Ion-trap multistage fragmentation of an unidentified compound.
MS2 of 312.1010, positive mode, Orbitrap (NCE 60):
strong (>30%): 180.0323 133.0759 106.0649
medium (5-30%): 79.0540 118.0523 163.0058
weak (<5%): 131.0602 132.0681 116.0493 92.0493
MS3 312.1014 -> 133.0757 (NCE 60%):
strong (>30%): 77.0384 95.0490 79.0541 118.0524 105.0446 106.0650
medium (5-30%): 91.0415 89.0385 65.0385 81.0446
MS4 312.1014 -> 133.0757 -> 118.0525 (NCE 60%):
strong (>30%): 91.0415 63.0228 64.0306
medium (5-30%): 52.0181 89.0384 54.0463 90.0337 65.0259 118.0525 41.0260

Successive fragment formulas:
C16H15ClN5+ -(C8H6ClN3)-> C8H9N2+ -(CH3)-> C7H6N2+
- State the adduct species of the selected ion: [M+H]+
- Which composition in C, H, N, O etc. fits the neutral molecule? C16H14ClN5
- Proposed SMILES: Clc1ccc2ncnc(N3C4CCC3c3cn[nH]c3C4)c2c1
